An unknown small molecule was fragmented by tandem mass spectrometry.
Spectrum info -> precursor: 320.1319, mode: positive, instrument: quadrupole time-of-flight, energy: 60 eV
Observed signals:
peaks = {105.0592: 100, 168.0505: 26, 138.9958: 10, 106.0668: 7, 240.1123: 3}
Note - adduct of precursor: [M+H]+. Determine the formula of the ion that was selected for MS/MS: C17H22NO3S+. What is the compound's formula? C17H21NO3S. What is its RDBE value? 8. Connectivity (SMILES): CCN(c1cc(C)ccc1C)S(=O)(=O)c1ccccc1OC.
